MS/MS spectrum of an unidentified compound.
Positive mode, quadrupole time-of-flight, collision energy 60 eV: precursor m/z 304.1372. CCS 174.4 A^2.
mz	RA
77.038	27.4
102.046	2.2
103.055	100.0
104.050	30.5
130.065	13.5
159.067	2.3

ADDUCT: [M+H]+
PRECURSOR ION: C17H22NO2S+
FORMULA: C17H21NO2S
GROUPS: benzene ring
SMILES: O=S(Cc1coc(-c2ccccc2)n1)CC1CCCCC1
NAME: 4-(cyclohexylmethanesulfinylmethyl)-2-phenyl-1,3-oxazole
